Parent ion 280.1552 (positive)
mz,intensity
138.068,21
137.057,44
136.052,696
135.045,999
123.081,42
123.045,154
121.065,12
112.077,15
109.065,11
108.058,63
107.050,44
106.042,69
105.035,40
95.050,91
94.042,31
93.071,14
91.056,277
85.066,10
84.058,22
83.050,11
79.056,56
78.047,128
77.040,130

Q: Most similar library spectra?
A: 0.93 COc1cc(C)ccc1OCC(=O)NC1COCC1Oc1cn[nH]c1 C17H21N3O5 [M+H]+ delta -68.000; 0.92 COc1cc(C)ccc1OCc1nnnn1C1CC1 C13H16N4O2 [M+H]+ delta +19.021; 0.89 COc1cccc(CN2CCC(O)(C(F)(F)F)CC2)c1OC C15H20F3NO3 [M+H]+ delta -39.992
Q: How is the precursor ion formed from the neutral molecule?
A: [M+H]+
Q: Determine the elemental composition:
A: C15H21NO4
Q: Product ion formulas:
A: 136.052 C8H8O2+; 135.045 C8H7O2+; 91.056 C7H7+
Q: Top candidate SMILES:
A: COc1cc(C)ccc1OCC(=O)NCC1CCCO1
Q: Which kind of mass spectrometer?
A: Bruker timsTOF Pro 2
Q: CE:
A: 60 eV
